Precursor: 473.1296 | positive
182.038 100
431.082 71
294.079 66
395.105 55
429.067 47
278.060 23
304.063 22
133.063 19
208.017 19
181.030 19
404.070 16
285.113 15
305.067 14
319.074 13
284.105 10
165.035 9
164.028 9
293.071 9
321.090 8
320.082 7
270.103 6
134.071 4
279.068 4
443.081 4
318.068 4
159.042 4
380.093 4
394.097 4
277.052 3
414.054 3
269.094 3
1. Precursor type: [M+H]+
2. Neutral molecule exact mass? 472.1222
3. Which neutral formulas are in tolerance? C27H22Cl2N4 (+0.4 ppm), C12H26ClFN4O12 (+0.7 ppm), C15H18F6N8OS (-1.1 ppm), C16H25N8O3PS2 (-1.1 ppm), C14H32Cl2FN4O4PS (-4.2 ppm); 199 CHNOPSFCl formulas within 5 ppm
4. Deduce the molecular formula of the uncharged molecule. C27H22Cl2N4
5. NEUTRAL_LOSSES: C3H6 (propene) to 431.082
6. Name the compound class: Diazanaphthalenes / Benzodiazines
7. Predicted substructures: aniline nitrogen; benzene ring; aryl chloride
8. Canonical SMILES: CC(C)N=c1cc2n(-c3ccc(Cl)cc3)c3ccccc3nc-2cc1Nc1ccc(Cl)cc1
9. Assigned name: clofazimine
10. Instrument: Orbitrap ID-X
11. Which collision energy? 60% (normalized)
